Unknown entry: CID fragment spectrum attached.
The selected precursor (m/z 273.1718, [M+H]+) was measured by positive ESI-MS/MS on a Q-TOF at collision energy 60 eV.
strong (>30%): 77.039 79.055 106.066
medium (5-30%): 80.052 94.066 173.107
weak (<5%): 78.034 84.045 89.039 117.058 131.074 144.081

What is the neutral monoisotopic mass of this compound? 272.1637. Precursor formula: C15H21N4O+. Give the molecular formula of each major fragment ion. 106.066 C7H8N+; 94.066 C6H8N+; 77.039 C6H5+. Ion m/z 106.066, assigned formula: C7H8N+. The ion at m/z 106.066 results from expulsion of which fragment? C8H13N3O. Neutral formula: C15H20N4O. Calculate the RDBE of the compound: 8. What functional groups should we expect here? methoxy, tertiary amine, pyridine, pyrrolidine, imidazole. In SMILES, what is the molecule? COC1CC(c2ncc[nH]2)N(Cc2cccc(C)n2)C1. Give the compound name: 2-{[(2S,4R)-2-(1H-imidazol-2-yl)-4-methoxypyrrolidin-1-yl]methyl}-6-methylpyridine.
